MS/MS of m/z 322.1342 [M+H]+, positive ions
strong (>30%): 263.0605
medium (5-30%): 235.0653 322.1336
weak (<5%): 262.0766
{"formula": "C14H19N5O2S", "fragments": "263.0605 C11H11N4O2S+; 235.0653 C10H11N4OS+", "rdbe": "8", "groups": "amide; methoxy; thioether; pyridine", "smiles": "COc1ccc(-n2cnnc2SC(C)C(=O)NC(C)C)cn1", "instrument": "Bruker timsTOF Pro 2", "collision_energy": "20 eV", "ccs": "177.2"}
